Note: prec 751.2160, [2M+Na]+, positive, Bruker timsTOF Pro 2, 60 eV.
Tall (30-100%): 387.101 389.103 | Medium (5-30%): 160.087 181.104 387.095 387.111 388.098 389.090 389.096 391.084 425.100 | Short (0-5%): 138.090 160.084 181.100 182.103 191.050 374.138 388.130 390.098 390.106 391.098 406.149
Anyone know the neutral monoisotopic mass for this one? 364.1125. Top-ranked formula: C17H21ClN4OS. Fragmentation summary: 160.084 C7H11N3Na+. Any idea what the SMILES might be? O=C(CSc1nnc2n1CCCCC2)NCCc1ccc(Cl)cc1.
